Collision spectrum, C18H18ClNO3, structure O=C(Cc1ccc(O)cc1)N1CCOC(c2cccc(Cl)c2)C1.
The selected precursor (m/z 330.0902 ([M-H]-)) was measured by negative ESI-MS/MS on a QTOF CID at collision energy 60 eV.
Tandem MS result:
strong (>30%): 77.040 [C6H5-] 107.050 [C7H7O-] 111.001 [C6H4Cl-]
medium (5-30%): 93.034 [C6H5O-] 105.036 [C7H5O-] 106.041 111.006 134.037 153.010 [C8H6ClO-]
weak (<5%): 141.014
